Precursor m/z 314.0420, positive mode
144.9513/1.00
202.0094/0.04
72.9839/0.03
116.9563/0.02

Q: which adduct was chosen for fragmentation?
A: [M+H]+
Q: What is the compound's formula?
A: C14H13ClFNO2S
Q: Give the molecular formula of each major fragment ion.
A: 144.9513 C5H2ClOS+
Q: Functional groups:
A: amide; benzene ring; thiophene; aryl fluoride; aryl chloride
Q: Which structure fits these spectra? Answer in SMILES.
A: CC(COc1cccc(F)c1)NC(=O)c1ccc(Cl)s1
Q: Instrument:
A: Bruker timsTOF Pro 2
Q: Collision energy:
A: 40 eV
Q: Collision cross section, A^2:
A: 170.4
